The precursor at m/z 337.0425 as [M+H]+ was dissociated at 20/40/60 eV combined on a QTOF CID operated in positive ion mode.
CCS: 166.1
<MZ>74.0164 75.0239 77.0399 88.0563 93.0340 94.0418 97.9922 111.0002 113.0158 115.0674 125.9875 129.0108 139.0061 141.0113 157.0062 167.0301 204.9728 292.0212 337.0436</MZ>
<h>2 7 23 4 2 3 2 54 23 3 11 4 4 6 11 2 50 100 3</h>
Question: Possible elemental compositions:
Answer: C12H14ClFN2O4S (+1.6 ppm), C8H14ClFN2O9 (-5.8 ppm), C9H14ClN6O2PS (+8.1 ppm), C10H22ClO4PS2 (-9.9 ppm); 120 CHNOPSFCl formulas within 10 ppm
Question: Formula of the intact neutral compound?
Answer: C12H14ClFN2O4S
Question: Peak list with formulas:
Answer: 292.0212 C11H12ClFNO3S+; 113.0158 C6H6Cl+; 88.0563 C4H7FN+
Question: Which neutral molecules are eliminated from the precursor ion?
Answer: CH3NO (formamide (or NH3 + CO)) to 292.0212
Question: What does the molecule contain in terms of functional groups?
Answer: amide, methoxy, sulfonamide, benzene ring, pyrrolidine, aryl chloride
Question: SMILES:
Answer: COc1ccc(Cl)cc1S(=O)(=O)N1CC(F)CC1C(N)=O
